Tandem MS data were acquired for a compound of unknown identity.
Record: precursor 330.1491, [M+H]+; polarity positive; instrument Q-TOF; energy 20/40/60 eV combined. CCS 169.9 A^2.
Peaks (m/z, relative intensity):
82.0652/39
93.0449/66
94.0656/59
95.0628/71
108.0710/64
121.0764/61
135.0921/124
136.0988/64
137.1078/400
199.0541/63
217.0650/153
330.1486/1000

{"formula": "C14H23N3O4S", "smiles": "OCC1CC(OC)CN1S(=O)(=O)c1c2c(nn1C)CCCC2"}
